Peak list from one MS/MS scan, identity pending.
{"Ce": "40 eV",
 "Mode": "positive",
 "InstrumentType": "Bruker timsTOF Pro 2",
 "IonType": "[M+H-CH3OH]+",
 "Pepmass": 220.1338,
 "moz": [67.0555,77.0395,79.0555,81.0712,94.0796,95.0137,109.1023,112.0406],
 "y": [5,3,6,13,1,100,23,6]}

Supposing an [M+H-CH3OH]+ ion, M works out to 220.1338 + 31.0189 = 251.1527 Da.
Entry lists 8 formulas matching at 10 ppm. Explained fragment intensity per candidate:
C11H22FNO4 -2.2 ppm, 100%
C14H21NO3 +2.4 ppm, 100%
C9H22ClN5O +5.8 ppm, 90%
Candidate C14H21NO3 preferred (+2.4 ppm, RDBE 5); candidates such as C11H22FNO4 achieve the same coverage only with more heteroatom kinds.
Subformula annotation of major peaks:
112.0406 C5H6NO2+, loss of C8H12
109.1023 C8H13+, loss of C5H5NO2
95.0137 C5H3O2+, loss of C8H15N
81.0712 C6H9+, loss of C7H9NO2
79.0555 C6H7+, loss of C7H11NO2
Q: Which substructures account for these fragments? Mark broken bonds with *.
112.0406 *NC(=O)c1ccco1
109.1023 *CC1(*)CCC(C)CC1
95.0137 *C(=O)c1ccco1
81.0712 *CCC(C)CC*
The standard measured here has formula C14H21NO3 and structure COC1(CNC(=O)c2ccco2)CCC(C)CC1.
